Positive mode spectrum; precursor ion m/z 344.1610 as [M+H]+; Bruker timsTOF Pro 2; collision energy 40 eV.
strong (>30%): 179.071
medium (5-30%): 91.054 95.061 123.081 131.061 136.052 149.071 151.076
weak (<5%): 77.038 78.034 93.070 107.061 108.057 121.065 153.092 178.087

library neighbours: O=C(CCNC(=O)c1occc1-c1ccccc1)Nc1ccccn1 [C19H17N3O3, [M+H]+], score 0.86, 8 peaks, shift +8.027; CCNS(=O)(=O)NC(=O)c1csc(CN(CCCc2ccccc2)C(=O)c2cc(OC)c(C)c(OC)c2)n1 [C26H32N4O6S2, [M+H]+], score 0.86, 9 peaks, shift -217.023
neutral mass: 343.1532
candidate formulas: C18H21N3O4 (+1.5 ppm), C11H18F5N7 (-1.9 ppm), C9H20F3N9S (+6.6 ppm), C11H26FN5O2S2 (+7.4 ppm); 52 CHNOPSFCl formulas within 10 ppm
formula: C18H21N3O4
fragments: 179.071 C10H11O3+, 151.076 C9H11O2+, 149.071 C8H9N2O+, 131.061 C8H7N2+, 123.081 C8H11O+, 95.061 C5H7N2+, 91.054 C7H7+, 78.034 C5H4N+
smiles: COc1cc(C(=O)NCCC(=O)Nc2ccccn2)cc(OC)c1C
